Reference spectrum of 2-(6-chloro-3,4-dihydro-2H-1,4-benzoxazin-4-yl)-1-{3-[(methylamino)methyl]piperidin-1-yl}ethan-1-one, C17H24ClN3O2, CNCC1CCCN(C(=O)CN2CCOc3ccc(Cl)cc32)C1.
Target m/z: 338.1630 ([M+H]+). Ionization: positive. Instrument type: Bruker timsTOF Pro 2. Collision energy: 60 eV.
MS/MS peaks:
DOMINANT, 30-100%: 154.006, 182.037
INTERMEDIATE, 5-30%: 99.000, 126.995, 141.010, 146.061
MINOR, 0-5%: 91.055, 119.073, 126.012, 167.014
